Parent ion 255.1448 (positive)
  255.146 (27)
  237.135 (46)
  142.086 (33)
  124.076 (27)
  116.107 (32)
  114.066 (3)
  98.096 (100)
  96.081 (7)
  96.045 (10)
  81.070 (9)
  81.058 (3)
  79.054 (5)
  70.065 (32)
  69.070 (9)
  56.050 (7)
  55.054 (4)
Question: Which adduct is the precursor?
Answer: [M+H]+
Question: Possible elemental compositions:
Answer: C9H20F2N4S (-0.6 ppm), C11H18N4O3 (-1.4 ppm), C6H19ClN8O (+1.9 ppm), C10H22O7 (+3.8 ppm)
Question: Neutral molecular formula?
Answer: C11H18N4O3
Question: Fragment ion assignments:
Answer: 237.135 C11H17N4O2+, 142.086 C7H12NO2+, 124.076 C7H10NO+, 116.107 C6H14NO+, 98.096 C6H12N+, 96.045 C5H6NO+, 70.065 C4H8N+, 69.070 C5H9+
Question: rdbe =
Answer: 5
Question: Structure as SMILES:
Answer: Cc1nc(CNC(=O)N2CCCC(C)(O)C2)no1
Question: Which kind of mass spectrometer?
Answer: Orbitrap ID-X
Question: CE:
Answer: NCE 15/20/60 merged
